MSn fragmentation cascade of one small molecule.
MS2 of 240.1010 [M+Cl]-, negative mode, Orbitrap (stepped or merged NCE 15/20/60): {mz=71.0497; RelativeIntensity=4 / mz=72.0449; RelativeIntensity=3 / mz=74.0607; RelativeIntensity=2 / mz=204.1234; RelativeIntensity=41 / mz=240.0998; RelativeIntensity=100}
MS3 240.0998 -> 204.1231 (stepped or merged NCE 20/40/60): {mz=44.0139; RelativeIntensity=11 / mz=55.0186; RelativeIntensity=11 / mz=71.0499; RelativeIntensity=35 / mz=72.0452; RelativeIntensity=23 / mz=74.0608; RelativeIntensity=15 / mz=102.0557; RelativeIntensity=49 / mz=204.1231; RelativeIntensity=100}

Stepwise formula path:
C9H19ClNO4- -(ClH)-> C9H18NO4-
1. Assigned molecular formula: C9H19NO4
2. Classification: Fatty amides
3. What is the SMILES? CC(C)(CO)C(O)C(=O)NCCCO
